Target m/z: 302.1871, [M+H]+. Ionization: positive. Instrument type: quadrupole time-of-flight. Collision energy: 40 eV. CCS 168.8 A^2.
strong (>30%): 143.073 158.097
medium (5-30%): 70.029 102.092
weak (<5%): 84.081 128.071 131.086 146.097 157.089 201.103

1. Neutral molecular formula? C17H23N3O2
2. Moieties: urea, benzene ring, indole, morpholine
3. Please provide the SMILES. C(Cc1c[nH]c2cccc(C)c12)NC(=O)N1CCOC(C)C1
